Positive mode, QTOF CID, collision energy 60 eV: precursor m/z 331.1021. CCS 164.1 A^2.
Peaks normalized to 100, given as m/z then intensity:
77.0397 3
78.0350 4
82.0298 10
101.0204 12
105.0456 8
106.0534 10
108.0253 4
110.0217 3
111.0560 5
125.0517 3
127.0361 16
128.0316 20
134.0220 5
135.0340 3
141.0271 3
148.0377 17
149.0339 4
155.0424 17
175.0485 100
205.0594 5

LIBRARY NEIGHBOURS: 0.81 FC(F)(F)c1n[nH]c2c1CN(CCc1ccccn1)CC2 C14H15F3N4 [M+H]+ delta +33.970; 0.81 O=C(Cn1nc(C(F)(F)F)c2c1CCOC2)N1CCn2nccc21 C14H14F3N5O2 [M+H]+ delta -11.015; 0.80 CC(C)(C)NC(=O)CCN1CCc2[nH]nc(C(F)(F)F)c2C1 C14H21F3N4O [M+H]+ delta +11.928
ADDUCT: [M+H]+
CANDIDATE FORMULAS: C16H15FN4OS (-0.7 ppm), C16H21ClFO2P (-1.1 ppm), C13H13F3N4O3 (+2.6 ppm), C15H19FO5S (+3.3 ppm); 75 CHNOPSFCl formulas within 10 ppm
FORMULA: C13H13F3N4O3
FRAGMENTS: 205.0594 C8H8F3N2O+; 175.0485 C7H6F3N2+
SMILES: CN(C(=O)Cn1nc(C(F)(F)F)c2c1CCOC2)c1ccon1
